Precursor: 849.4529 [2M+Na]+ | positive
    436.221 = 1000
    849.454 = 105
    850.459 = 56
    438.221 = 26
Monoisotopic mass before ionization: 413.2315
Formula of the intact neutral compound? C23H31N3O4
Top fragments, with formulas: 436.221 C23H31N3NaO4+
Instrument: Bruker timsTOF Pro 2
CE: 20 eV
CCS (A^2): 281.3
